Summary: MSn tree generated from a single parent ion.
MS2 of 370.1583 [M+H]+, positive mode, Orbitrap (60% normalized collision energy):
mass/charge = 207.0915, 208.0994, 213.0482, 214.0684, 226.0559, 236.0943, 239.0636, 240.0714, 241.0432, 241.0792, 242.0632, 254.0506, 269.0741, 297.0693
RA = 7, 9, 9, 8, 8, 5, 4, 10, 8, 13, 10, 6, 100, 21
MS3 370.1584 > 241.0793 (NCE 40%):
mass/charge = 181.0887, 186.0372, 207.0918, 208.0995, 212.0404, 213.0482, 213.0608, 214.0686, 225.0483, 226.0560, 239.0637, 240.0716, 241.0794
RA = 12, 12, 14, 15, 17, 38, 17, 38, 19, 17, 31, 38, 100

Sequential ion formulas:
C20H24N3O2S+ -(C6H11NO2)-> C14H13N2S+
1. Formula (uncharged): C20H23N3O2S
2. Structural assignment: CCN(CC)C(=O)c1sc2nc(-c3ccco3)c3c(c2c1N)CCCC3
